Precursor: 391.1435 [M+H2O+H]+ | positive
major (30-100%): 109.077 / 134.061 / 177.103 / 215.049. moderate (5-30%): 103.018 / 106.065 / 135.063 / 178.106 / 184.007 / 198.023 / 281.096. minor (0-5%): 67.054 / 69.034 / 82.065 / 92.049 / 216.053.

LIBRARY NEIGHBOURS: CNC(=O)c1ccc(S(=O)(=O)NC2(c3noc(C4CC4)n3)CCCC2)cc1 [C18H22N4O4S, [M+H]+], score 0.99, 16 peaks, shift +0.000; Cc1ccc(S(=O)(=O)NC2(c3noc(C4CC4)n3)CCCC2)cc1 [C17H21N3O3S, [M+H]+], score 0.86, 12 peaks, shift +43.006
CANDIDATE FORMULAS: C18H26ClO4P (-0.2 ppm), C16H22FN2O5P (+1.7 ppm), C20H21ClN2O3 (+4.3 ppm), C21H22FO3P (-9.1 ppm), C22H22ClFO2 (-9.6 ppm); 111 CHNOPSFCl formulas within 10 ppm
FORMULA: C20H21ClN2O3
GROUPS: amide, phenol, benzene ring, aryl chloride
SMILES: Oc1cccc2c1N(C(=O)C(C)NC(=O)c1ccc(Cl)cc1)CCC2C
INSTRUMENT: Bruker timsTOF Pro 2
COLLISION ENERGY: 40 eV
CCS: 195.4
